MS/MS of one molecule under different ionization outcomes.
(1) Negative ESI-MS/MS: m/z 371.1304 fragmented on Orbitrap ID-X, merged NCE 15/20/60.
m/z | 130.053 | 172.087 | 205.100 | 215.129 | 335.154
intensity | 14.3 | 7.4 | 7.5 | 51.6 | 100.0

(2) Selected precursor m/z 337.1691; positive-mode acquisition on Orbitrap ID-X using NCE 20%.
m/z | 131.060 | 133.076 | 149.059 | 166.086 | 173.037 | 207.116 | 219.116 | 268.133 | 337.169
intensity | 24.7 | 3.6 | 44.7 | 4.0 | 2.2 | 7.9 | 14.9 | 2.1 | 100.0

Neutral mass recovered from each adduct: 336.1610 from 371.1304 as [M+Cl]-, 336.1618 from 337.1691 as [M+H]+.
{"formula": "C16H24N4O2S", "fragments": "from the [M+H]+ precursor, 219.116 C9H19N2O2S+, 207.116 C8H19N2O2S+, 133.076 C8H9N2+, 131.060 C8H7N2+", "smiles": "CCCCS(=O)(=O)N1CCN(Cc2nc3ccccc3[nH]2)CC1"}
